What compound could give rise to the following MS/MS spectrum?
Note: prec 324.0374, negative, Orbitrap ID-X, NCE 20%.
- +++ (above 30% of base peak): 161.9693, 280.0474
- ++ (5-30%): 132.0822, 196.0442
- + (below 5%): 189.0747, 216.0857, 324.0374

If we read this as [M-H]-, the neutral should be 324.0374 + 1.0073 = 325.0447 Da.
We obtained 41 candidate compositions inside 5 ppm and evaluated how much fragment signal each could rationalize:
C10H12FNO10 +0.5 ppm, 94%
C14H15NO4S2 +1.3 ppm, 100%
C11H11ClF3N3O3 +1.8 ppm, 94%
C9H16ClN5O2S2 +3.9 ppm, 98%
C8H16N5O3PS2 +4.5 ppm, 98%
Candidate C14H15NO4S2 preferred (+1.3 ppm, RDBE 8); candidates such as C9H16ClN5O2S2 achieve the same coverage only with more heteroatom kinds.
Assigned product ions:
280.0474 C13H14NO2S2-, loss of carbon dioxide (CO2)
196.0442 C9H10NO2S-, loss of C5H4O2S
161.9693 C4H4NO2S2-, loss of C10H10O2
132.0822 C9H10N-, loss of C5H4O4S2
Solution: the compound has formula C14H15NO4S2 and SMILES s1ccc(S(=O)(=O)NCCc2ccc(CC(=O)O)cc2)c1.
